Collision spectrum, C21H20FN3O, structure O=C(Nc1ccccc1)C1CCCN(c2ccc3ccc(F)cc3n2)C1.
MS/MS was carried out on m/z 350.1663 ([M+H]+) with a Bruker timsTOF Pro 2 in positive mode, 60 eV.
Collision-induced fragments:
239.0984:7[C15H12FN2+] 229.1142:12[C14H14FN2+] 201.0825:39[C12H10FN2+] 200.0750:9[C12H9FN2+] 189.0827:18[C11H10FN2+] 187.0672:19[C11H8FN2+] 175.0670:19[C10H8FN2+] 164.0513:20 162.0693:8 146.0407:100[C9H5FN+]
CCS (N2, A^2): 182.6
